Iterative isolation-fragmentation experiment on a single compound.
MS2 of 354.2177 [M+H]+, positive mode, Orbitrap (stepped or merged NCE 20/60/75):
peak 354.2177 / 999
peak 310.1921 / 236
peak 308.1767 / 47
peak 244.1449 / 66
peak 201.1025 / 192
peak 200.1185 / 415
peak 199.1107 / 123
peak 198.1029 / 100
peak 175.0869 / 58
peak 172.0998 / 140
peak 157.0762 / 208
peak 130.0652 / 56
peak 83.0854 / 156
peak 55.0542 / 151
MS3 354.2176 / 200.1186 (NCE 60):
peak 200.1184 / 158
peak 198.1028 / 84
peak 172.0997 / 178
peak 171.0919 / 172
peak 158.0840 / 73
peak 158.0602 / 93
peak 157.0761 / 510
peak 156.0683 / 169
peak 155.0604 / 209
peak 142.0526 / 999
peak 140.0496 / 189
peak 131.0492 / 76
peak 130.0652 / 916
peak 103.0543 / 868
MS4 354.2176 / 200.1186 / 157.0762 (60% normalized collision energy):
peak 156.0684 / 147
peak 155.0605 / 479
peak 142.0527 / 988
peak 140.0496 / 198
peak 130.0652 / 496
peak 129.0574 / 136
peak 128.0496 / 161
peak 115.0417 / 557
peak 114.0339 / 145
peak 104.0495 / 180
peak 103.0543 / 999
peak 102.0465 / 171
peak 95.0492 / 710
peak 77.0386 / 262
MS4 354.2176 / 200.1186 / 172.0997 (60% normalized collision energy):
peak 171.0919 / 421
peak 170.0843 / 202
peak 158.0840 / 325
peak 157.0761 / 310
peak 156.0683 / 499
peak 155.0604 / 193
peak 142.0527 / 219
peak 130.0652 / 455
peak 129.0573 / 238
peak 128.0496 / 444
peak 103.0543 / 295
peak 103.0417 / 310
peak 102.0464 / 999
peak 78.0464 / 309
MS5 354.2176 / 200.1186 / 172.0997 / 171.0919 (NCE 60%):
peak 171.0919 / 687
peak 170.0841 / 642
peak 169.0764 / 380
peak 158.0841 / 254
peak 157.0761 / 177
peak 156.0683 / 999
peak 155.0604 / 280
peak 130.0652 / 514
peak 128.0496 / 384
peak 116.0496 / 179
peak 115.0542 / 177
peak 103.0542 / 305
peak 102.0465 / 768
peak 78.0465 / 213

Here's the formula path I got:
C21H28N3O2+, minus C9H14O2 gives C12H14N3+, minus C2H5N gives C10H9N2+
C21H28N3O2+, minus C9H14O2 gives C12H14N3+, minus CH2N gives C11H12N2+, minus H gives C11H11N2+
1. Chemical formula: C21H27N3O2
2. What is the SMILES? Cc1cc(N2CCOCC2)nc2ccc(NC(=O)C3CCCCC3)cc12
